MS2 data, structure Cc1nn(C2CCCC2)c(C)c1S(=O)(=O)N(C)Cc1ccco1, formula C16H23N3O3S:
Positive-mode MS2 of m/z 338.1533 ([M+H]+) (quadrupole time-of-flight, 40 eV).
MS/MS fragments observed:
>30%: 159.023
5-30%: 81.034 / 96.069 / 110.061 / 112.077 / 188.050 / 190.065
<5%: 111.055 / 161.038 / 202.066 / 270.090
